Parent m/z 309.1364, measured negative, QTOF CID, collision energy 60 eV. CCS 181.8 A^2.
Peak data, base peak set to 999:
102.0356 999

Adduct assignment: [M-H]-. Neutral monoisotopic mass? 310.1430. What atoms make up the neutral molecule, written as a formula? C17H18N4O2. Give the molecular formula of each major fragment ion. 102.0356 C7H4N-. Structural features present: amide, nitrile, benzene ring. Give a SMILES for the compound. N(C(=O)c1ccc(=O)n(CCC)n1)C(C)c1ccc(C#N)cc1.
